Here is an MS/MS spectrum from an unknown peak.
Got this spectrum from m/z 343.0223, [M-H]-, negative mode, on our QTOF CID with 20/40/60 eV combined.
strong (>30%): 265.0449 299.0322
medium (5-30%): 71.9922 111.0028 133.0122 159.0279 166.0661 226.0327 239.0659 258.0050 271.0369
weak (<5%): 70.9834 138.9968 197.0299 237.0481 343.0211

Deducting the [M-H]- adduct from the precursor gives 343.0223 + 1.0073 = 344.0296 Da.
There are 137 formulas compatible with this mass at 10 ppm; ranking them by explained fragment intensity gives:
C9H18ClN4O2PS2 -0.5 ppm, 100%
C16H12N2O3S2 +1.9 ppm, 100%
C13H13FN2O4S2 -1.5 ppm, 98%
Tie-break: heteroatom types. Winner C16H12N2O3S2 (+1.9 ppm, RDBE 12); runner-up C9H18ClN4O2PS2 needs more element kinds.
Key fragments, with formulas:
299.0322 C15H11N2OS2-, loss of carbon dioxide (CO2)
271.0369 C14H11N2S2-, loss of C2O3
159.0279 C10H7S-, loss of C6H4N2O3S
111.0028 C4H3N2S-, loss of C12H8O3S
Pieces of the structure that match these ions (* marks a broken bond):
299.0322 *c1csc(CNC(=O)c2sccc2-c2ccccc2)n1
159.0279 *c1sccc1-c1ccccc1
111.0028 *NCc1nc(*)cs1
Here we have 2-{[(3-phenylthiophen-2-yl)formamido]methyl}-1,3-thiazole-4-carboxylic acid, C16H12N2O3S2, whose SMILES is O=C(O)c1csc(CNC(=O)c2sccc2-c2ccccc2)n1.
